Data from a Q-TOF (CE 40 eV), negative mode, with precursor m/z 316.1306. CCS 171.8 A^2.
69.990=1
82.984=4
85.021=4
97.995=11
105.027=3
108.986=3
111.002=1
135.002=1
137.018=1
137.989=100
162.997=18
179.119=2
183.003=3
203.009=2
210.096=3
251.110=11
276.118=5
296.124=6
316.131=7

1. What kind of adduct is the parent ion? [M-H]-
2. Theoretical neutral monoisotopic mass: 317.1373
3. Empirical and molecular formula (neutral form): C14H21F2N3OS
4. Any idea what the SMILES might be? CC1CCCN(C(=O)Cc2csc(NCC(F)F)n2)C1C
5. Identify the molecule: 2-{2-[(2,2-difluoroethyl)amino]-1,3-thiazol-4-yl}-1-(2,3-dimethylpiperidin-1-yl)ethan-1-one
